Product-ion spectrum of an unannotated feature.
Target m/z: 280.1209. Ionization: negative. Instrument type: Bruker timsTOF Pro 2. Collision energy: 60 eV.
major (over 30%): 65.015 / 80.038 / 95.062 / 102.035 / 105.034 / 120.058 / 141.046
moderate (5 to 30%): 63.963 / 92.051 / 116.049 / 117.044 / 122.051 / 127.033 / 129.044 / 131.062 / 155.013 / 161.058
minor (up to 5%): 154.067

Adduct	[M-H]-
Formula	C15H15N5O
Groups	amide; benzene ring; pyrazole
Smiles	CCc1cc(C(=O)Nc2cnn(-c3ccccc3)c2)[nH]n1
